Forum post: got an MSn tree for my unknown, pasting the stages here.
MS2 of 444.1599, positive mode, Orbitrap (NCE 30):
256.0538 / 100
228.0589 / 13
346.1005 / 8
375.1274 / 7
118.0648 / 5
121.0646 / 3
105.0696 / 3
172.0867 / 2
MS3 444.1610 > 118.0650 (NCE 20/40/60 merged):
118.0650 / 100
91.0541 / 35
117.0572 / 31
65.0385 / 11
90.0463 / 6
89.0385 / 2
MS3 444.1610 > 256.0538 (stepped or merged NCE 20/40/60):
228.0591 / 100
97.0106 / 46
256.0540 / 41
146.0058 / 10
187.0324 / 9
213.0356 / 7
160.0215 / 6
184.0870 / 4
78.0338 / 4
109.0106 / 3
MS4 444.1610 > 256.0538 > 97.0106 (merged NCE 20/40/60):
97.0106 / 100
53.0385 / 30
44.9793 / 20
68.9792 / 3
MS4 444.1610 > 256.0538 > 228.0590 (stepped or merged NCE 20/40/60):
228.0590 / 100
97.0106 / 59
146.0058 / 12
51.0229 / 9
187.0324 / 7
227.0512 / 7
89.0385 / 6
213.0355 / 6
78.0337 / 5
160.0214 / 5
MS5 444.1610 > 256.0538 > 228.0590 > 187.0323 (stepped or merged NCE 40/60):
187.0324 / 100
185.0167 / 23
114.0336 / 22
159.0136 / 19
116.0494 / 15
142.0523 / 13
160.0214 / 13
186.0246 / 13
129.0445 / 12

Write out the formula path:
C23H22N7OS+ -(C15H14N6OS)-> C8H8N+
C23H22N7OS+ -(C10H12N4)-> C13H10N3OS+ -(CO)-> C12H10N3S+ -(C2H3N)-> C10H7N2S+
{"adduct": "[M+H]+", "formula": "C23H21N7OS", "smiles": "Cc1nn(C)c2nc(-c3cccs3)cc(C(=O)NCc3ccccc3Cn3cncn3)c12"}
